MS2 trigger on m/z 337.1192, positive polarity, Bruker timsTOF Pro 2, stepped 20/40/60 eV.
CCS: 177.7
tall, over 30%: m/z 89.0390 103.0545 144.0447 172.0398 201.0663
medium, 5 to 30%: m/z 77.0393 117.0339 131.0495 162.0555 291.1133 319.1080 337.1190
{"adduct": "[M+H]+", "candidate_formulas": "C12H16N8O2S (+0.7 ppm), C9H20ClF3N6S (+2.5 ppm), C19H16N2O4 (+2.7 ppm), C19H17ClN4 (-6.7 ppm), C20H17FN2S (+6.8 ppm); 80 CHNOPSFCl formulas within 10 ppm", "formula": "C19H16N2O4", "fragments": "172.0398 C10H6NO2+, 144.0447 C9H6NO+, 103.0545 C8H7+", "smiles": "O=C(NCC(C(=O)O)c1ccccc1)c1cc2ccccc2c(=O)[nH]1"}
